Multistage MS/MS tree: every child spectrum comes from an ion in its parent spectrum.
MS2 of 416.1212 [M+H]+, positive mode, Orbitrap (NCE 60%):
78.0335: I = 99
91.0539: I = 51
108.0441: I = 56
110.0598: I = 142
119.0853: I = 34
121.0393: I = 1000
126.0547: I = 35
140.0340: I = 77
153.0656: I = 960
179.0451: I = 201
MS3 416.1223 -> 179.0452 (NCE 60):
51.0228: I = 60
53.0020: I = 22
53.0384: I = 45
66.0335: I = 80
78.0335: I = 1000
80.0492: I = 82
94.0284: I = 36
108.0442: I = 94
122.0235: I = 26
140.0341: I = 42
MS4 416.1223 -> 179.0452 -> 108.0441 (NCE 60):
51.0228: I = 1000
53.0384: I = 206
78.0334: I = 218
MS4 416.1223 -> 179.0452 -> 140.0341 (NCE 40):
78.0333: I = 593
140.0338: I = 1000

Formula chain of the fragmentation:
C21H17F3N3O3+ -(C13H10F3N)-> C8H7N2O3+ -(C2HNO2)-> C6H6NO+
C21H17F3N3O3+ -(C13H10F3N)-> C8H7N2O3+ -(C2HN)-> C6H6NO3+
Formula: C21H16F3N3O3
Smiles: COc1ccncc1C(=O)NC(=O)Nc1ccc(-c2ccccc2)c(C(F)(F)F)c1
Name: S1P1 Agonist III
